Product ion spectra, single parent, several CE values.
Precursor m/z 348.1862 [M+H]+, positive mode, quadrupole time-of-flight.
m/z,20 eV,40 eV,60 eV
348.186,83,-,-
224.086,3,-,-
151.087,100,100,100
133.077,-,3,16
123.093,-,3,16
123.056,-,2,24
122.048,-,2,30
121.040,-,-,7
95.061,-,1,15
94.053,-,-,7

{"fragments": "151.087 C8H11N2O+, 133.077 C8H9N2+, 123.093 C7H11N2+, 123.056 C6H7N2O+, 95.061 C5H7N2+", "formula": "C17H25N5OS", "smiles": "CCCc1c(C(=O)N2CCCN(c3nc(C)cs3)CC2)cnn1C"}
